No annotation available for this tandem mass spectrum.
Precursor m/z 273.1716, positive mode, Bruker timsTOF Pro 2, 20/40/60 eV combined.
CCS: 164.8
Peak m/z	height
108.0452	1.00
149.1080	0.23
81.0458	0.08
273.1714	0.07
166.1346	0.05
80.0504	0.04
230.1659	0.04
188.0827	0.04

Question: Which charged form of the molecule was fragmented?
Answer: [M+H]+
Question: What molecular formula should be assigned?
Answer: C15H20N4O
Question: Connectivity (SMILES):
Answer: Cc1[nH]ccc1C(=O)NCc1ccn(C2CCCC2)n1
Question: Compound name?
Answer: N-[(1-cyclopentyl-1H-pyrazol-3-yl)methyl]-2-methyl-1H-pyrrole-3-carboxamide
